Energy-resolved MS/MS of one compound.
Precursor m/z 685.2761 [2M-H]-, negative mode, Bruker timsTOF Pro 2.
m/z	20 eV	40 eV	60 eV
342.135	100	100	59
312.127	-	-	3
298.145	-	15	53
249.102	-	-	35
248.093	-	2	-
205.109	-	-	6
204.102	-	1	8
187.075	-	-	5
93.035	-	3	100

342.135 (C19H20NO5-) is most intense at low collision energy but is overtaken by 93.035 (C6H5O-) at high collision energy.
Question: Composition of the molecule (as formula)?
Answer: C19H21NO5
Question: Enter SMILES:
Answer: c1(C(=O)N2CCC(C)(C(=O)O)C2)cc(COc2ccccc2)c(C)o1
Question: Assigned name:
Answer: 3-methyl-1-[5-methyl-4-(phenoxymethyl)furan-2-carbonyl]pyrrolidine-3-carboxylic acid
